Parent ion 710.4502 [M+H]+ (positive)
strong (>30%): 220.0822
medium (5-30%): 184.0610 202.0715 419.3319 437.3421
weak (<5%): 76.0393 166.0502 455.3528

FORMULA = C38H63NO11
CLASS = Triterpenoids
NP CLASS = Terpenoids > Triterpenoids > Lanostane, Tirucallane and Euphane triterpenoids
SMILES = CC(O)(CC(=O)NCC(=O)O)CC(=O)OC1C(O)CC2(C)C3=C(CCC2C1(C)C)C1(C)CCC(C(CO)CCC(O)C(C)(C)O)C1(C)C(O)C3
NAME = Fasciculic acid C
REPORTED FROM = Hypholoma fasciculare
INSTRUMENT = Orbitrap ID-X
COLLISION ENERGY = 20% (normalized)
